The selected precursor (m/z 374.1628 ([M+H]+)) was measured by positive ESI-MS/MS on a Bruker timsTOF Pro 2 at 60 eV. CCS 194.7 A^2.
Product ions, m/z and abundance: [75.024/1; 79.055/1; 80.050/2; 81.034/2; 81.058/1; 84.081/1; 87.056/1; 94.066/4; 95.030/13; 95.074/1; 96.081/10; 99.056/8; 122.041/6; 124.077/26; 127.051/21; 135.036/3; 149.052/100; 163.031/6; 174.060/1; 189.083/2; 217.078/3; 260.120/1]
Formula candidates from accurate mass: C18H20FN5O3 (+1.4 ppm), C18H20F5N3 (-5.9 ppm), C13H23N7O4S (+6.2 ppm), C12H29Cl2N7S (-7.2 ppm), C16H30Cl2FNO3 (-8.5 ppm); 72 CHNOPSFCl formulas within 10 ppm. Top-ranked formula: C18H20FN5O3. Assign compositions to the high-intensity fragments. 217.078 C12H10FN2O+, 163.031 C8H4FN2O+, 149.052 C8H6FN2+, 99.056 C4H7N2O+, 96.081 C6H10N+, 95.030 C6H4F+. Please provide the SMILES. O=C(CN1CCCC(c2nc(-c3ccc(F)cc3)no2)C1)N1CCNC1=O. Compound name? 1-(2-{3-[3-(4-fluorophenyl)-1,2,4-oxadiazol-5-yl]piperidin-1-yl}acetyl)imidazolidin-2-one.
